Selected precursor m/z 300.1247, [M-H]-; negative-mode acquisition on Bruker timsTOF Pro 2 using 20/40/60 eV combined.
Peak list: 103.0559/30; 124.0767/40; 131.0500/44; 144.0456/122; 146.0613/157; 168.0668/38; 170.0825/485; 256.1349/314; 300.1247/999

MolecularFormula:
C17H19NO4
Groups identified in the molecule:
carboxylic acid, amide, benzene ring, pyrrolidine
Putative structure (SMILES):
C(=O)(O)C12CCOCC1CN(C(=O)C1Cc3ccccc31)C2
